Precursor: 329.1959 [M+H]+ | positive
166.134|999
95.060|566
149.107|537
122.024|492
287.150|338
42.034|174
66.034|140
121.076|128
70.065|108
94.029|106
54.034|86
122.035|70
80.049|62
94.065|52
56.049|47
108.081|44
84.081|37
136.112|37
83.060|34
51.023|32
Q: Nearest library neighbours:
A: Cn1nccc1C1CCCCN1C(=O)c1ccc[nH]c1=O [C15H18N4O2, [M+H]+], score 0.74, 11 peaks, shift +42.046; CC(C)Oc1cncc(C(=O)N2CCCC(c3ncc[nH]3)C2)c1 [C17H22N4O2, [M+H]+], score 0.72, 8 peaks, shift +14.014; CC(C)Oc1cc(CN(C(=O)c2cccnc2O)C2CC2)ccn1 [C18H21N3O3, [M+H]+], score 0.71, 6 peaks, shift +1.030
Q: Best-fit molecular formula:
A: C18H24N4O2
Q: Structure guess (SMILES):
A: CC(C)Oc1ccc(C(=O)N2CCCC(c3cnn(C)c3)C2)cn1
Q: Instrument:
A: Orbitrap ID-X, MSn scans merged into one pseudo-MS2
Q: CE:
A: stepped or merged NCE 20/30/40/60
